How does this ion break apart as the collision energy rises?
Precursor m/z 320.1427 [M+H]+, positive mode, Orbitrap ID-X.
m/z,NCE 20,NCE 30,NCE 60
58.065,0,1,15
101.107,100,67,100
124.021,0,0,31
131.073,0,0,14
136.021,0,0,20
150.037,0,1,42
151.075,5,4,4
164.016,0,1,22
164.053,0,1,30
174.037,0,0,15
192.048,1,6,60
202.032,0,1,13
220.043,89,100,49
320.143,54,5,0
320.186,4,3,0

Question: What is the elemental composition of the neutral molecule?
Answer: C16H21N3O2S
Question: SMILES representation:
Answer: CN1CCN(C(=O)CC2CSc3ccccc3NC2=O)CC1
